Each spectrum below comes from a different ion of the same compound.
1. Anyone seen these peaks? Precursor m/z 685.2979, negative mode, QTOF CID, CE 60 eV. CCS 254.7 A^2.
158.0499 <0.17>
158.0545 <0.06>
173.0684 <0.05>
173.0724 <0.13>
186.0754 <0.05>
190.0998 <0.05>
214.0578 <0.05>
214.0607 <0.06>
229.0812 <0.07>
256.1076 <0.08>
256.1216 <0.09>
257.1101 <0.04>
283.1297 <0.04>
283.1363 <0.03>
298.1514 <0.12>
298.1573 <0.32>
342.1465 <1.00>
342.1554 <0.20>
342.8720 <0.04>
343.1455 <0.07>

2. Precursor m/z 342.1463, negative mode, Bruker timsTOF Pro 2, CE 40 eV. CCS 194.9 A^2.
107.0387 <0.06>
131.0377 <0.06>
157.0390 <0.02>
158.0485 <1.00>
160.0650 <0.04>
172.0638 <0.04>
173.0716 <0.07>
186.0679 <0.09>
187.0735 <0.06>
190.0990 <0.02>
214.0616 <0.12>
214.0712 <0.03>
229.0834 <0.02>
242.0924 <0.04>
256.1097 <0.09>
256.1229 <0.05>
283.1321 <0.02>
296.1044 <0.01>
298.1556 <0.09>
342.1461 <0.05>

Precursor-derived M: 343.1526 from 685.2979 as [2M-H]-, 343.1536 from 342.1463 as [M-H]-.
Formula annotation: C18H21N3O4
Determine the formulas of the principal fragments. from the [M-H]- precursor, 298.1556 C17H20N3O2-, 256.1097 C14H14N3O2-, 214.0616 C11H8N3O2-, 186.0679 C10H8N3O-, 158.0485 C9H6N2O-
Please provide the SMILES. COc1ccc(-n2ccc(CNC(=O)C3CCC(C(=O)O)C3)n2)cc1
